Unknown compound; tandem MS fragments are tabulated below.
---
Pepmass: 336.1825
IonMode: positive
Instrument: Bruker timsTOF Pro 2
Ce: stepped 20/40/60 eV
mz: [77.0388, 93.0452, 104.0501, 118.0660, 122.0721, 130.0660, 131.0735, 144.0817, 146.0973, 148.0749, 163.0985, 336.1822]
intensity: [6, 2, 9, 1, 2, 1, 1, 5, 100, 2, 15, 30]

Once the [M+H]+ adduct is accounted for, M = 336.1825 - 1.0073 = 335.1752 Da.
Only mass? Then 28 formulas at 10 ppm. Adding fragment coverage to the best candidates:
C16H22FN5O2 -1.6 ppm, 98%
C19H21N5O +1.8 ppm, 98%
C16H25N5OS -8.2 ppm, 98%
Candidate C19H21N5O preferred (+1.8 ppm, RDBE 12); candidates such as C16H22FN5O2 achieve the same coverage only with more heteroatom kinds.
So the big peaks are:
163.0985 C8H11N4+, loss of C11H11NO
146.0973 C10H12N+, loss of C9H10N4O
144.0817 C10H10N+, loss of C9H12N4O
104.0501 C7H6N+, loss of C12H16N4O
77.0388 C6H5+, loss of C13H17N5O; phenyl
It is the C19H21N5O compound drawn as Cc1nn(C)c2ncc(NC(=O)C3CCCN3c3ccccc3)cc12.
Stereochemistry: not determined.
